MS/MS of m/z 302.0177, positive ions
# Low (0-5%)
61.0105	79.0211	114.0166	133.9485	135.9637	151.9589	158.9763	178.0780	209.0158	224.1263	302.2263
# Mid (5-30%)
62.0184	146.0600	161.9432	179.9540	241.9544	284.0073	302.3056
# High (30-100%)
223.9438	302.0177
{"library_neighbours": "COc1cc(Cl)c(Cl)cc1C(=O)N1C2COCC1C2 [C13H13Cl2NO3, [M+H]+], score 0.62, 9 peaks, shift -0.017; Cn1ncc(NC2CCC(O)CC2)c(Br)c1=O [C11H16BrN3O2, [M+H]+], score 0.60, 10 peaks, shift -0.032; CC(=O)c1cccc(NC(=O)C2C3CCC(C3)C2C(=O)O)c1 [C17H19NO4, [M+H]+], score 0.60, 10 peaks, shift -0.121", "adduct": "[M+H]+", "formula": "C15H12BrNO", "fragments": "284.0073 C15H11BrN+; 146.0600 C9H8NO+", "neutral_losses": "H2O (water) to 284.0073", "rdbe": "10", "smiles": "c1ccc2c(c1)CC(=O)NC2c1ccc(Br)cc1", "instrument": "Orbitrap ID-X", "collision_energy": "NCE 20"}
